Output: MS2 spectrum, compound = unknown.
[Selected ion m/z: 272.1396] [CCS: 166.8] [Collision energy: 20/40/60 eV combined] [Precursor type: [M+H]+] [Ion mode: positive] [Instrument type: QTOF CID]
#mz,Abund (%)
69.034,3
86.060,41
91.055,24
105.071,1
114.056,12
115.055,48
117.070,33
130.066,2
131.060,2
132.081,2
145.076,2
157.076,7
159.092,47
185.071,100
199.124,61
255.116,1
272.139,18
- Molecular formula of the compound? C15H17N3O2
- Connectivity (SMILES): CC(C)(C(N)=O)c1nc(-c2ccc3c(c2)CCC3)no1
